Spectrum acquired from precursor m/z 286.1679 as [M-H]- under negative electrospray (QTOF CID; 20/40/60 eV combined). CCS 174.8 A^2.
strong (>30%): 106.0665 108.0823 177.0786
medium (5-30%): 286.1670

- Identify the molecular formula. C15H21N5O
- Note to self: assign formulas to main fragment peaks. 177.0786 C8H9N4O-; 108.0823 C7H10N-; 106.0665 C7H8N-
- SMILES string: Cc1ccc(NCCNC(=O)C2(C#N)CCCCC2)nn1
